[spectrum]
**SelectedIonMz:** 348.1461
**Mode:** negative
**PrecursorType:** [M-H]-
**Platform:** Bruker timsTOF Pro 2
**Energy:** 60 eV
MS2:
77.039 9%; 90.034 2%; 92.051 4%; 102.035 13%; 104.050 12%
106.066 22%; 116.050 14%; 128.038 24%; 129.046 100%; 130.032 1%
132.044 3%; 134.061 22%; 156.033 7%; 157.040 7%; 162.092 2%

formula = C19H19N5O2
groups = amide, benzene ring
smiles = O=C(Cc1ccc(-n2cnnn2)cc1)N(c1ccccc1)C1CCOC1
